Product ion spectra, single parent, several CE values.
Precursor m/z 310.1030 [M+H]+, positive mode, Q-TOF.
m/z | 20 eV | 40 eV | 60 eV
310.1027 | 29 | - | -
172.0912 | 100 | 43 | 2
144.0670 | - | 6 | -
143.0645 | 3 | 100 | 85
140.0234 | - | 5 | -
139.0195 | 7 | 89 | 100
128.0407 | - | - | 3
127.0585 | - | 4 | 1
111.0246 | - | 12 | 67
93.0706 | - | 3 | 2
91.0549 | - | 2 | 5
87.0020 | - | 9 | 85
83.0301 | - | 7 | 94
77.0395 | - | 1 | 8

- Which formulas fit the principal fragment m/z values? 139.0195 C7H4FO2+; 111.0246 C6H4FO+; 87.0020 C2H3N2S+; 83.0301 C5H4F+
- What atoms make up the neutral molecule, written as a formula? C14H16FN3O2S
- Molecular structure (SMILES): s1c(CNC(=O)c2cc(F)ccc2O)nnc1C(C)(C)C
